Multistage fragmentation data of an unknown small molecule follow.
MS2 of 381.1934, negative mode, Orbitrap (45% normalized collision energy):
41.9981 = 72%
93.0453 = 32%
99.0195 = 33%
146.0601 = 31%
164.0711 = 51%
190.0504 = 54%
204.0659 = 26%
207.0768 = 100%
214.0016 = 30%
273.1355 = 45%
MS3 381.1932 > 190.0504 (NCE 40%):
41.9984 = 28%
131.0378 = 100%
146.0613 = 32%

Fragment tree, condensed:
C21H25N4O3- -(C11H17N3)-> C10H8NO3-
Q: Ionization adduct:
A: [M-H]-
Q: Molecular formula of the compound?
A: C21H26N4O3
Q: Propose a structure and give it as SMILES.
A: COc1cccc(C(=O)NCC(=O)NCC2CCN(c3ccncc3)CC2)c1
